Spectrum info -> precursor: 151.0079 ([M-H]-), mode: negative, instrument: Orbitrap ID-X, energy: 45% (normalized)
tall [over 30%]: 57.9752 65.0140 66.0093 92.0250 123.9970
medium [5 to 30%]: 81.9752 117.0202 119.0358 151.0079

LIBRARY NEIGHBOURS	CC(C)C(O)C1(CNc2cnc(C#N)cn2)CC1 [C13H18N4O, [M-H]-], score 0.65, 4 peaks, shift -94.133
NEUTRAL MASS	152.0157
FORMULA	C5H4N4S
PRECURSOR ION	C5H3N4S-
FRAGMENTS	119.0358 C5H3N4-, 117.0202 C5HN4-
NEUTRAL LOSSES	H2S (hydrogen sulfide) to 117.0202
SMILES	Sc1ncnc2nc[nH]c12
NAME	mercaptopurine
